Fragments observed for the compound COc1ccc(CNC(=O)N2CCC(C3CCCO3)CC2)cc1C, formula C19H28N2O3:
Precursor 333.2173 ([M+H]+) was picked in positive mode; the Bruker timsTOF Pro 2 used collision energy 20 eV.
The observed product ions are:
S, 30-100%	135.081, 156.139, 182.118
M, 5-30%	138.129, 211.145, 333.218
